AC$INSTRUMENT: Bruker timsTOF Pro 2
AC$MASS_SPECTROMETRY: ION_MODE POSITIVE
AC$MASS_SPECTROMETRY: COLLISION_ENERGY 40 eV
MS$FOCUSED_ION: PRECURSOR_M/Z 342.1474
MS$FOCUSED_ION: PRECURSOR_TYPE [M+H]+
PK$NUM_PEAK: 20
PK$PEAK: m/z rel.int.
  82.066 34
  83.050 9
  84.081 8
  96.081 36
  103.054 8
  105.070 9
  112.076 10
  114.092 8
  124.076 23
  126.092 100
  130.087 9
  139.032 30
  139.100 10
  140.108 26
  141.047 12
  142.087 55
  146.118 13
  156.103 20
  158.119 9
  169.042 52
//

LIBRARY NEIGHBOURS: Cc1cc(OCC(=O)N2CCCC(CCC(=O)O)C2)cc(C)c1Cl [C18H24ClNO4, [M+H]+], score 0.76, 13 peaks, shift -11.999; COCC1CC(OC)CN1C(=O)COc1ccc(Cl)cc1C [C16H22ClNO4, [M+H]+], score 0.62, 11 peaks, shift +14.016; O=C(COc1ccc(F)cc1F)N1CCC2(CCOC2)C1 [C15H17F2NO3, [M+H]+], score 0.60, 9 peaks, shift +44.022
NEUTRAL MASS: 341.1394
CANDIDATE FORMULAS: C16H16FN7O (+0.3 ppm), C17H24ClNO4 (+2.2 ppm), C15H23ClF3NO2 (+9.3 ppm), C11H23N3O9 (-9.7 ppm); 54 CHNOPSFCl formulas within 10 ppm
FORMULA: C17H24ClNO4
PRECURSOR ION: C17H25ClNO4+
FRAGMENTS: 169.042 C9H10ClO+; 142.087 C7H12NO2+; 126.092 C7H12NO+
RDBE: 6
SMILES: COCC1(CO)CCN(C(=O)COc2cc(C)c(Cl)c(C)c2)C1
